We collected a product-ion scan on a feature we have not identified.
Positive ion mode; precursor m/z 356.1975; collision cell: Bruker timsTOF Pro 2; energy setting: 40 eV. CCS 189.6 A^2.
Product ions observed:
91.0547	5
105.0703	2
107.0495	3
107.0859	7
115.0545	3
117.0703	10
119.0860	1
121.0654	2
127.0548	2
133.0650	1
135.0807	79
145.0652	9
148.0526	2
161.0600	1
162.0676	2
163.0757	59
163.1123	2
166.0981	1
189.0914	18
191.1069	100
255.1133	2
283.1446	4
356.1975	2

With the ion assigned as [M+H]+, the free molecule has mass 356.1975 - 1.0073 = 355.1902.
The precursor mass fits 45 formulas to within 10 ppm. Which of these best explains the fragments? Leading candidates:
C20H25N3O3 +1.8 ppm, 100%
C14H26N7O2P +4.7 ppm, 100%
C13H22FN9O2 +6.1 ppm, 100%
Rather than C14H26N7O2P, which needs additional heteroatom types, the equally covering C20H25N3O3 is selected (+1.8 ppm, RDBE 10).
Breaking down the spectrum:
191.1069 C12H15O2+, loss of C8H11N3O
189.0914 C12H13O2+, loss of C8H13N3O
163.0757 C10H11O2+, loss of C10H15N3O
135.0807 C9H11O+, loss of C11H15N3O2
117.0703 C9H9+, loss of C11H17N3O3
Match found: C20H25N3O3 / O=C(c1cc(NCc2cc(OCC)cc3c2OC(C)C3)ccn1)N(C)C
